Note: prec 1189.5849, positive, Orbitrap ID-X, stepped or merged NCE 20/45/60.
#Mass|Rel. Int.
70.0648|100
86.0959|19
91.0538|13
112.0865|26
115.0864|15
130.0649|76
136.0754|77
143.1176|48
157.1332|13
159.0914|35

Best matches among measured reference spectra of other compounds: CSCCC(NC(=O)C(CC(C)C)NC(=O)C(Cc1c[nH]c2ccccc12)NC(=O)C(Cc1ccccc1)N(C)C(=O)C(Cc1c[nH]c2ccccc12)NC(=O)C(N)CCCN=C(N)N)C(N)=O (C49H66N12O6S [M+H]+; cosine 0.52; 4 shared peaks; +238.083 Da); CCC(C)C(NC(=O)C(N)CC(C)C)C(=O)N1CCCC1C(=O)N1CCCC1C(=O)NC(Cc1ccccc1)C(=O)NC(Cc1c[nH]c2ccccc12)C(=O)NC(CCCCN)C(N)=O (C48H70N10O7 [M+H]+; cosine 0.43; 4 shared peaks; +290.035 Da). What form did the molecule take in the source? [M+Na]+. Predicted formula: C56H78N16O12. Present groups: amide; lactam; phenol; alcohol; guanidine; benzene ring; indole. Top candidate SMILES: CCNC(=O)C1CCCN1C(=O)C(CCCN=C(N)N)NC(=O)C(CC(C)C)NC(=O)C(C)NC(=O)C(Cc1ccc(O)cc1)NC(=O)C(CO)NC(=O)C(Cc1c[nH]c2ccccc12)NC(=O)C(Cc1cnc[nH]1)NC(=O)C1CCC(=O)N1. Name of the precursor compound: Alarelin.
